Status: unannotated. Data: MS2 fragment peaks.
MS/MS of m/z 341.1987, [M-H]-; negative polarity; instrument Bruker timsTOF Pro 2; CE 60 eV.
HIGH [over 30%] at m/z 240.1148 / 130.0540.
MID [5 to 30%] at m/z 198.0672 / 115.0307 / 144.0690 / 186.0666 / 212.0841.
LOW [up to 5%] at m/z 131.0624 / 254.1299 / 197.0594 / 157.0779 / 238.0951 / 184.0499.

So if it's [M-H]-, the molecule itself is 341.1987 + 1.0073 = 342.2060 Da.
Elemental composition C19H26N4O2 (+1.2 ppm, RDBE 9), picked from 33 formulas within 10 ppm.
Identify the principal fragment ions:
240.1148 C14H14N3O-, loss of C5H11NO
198.0672 C11H8N3O-, loss of C8H17NO
186.0666 C10H8N3O-, loss of C9H17NO
130.0540 C8H6N2-, loss of C11H19N2O2
115.0307 C7H3N2-, loss of C12H22N2O2
Annotated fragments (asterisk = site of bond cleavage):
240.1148 *C1CCCCN1C(=O)c1ccc2[nH]c(C)nc2c1
198.0672 *CCN(*)C(=O)c1ccc2[nH]c(C)nc2c1
186.0666 *CN(*)C(=O)c1ccc2[nH]c(C)nc2c1
130.0540 *c1ccc2[nH]c(C)nc2c1
The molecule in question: 2-methyl-5-{2-[(morpholin-4-yl)methyl]piperidine-1-carbonyl}-1H-1,3-benzodiazole (C19H26N4O2), SMILES Cc1nc2cc(C(=O)N3CCCCC3CN3CCOCC3)ccc2[nH]1.
